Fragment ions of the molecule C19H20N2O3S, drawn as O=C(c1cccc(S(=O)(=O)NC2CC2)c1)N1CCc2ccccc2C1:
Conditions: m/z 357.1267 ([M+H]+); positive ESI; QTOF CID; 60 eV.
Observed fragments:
{76.0308  66 "C6H4+", 91.0547  25 "C7H7+", 104.0265  100 "C7H4O+", 115.0555  26 "C9H7+", 117.0589  17 "C8H7N+", 117.0684  16 "C9H9+", 130.0648  14 "C9H8N+", 142.0665  23 "C10H8N+"}
CCS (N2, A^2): 185.2
